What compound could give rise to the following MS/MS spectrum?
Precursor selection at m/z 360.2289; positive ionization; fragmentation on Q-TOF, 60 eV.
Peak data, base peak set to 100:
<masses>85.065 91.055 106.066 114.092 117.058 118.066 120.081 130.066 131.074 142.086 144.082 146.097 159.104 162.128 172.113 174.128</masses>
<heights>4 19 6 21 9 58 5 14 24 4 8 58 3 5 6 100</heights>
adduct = [M+H]+
neutral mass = 359.2209
precursor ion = C20H30N3O3+
fragments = 174.128 C12H16N+, 146.097 C10H12N+, 131.074 C9H9N+, 130.066 C9H8N+, 118.066 C8H8N+, 117.058 C8H7N+, 114.092 C6H12NO+, 91.055 C7H7+
diagnostic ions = 91.055 = benzyl/tropylium
formula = C20H29N3O3
rdbe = 8
groups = amide; lactam; alcohol; aniline nitrogen; benzene ring; piperidine
smiles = O=C(CN1CCCCC(O)C1=O)NCc1ccccc1N1CCCCC1
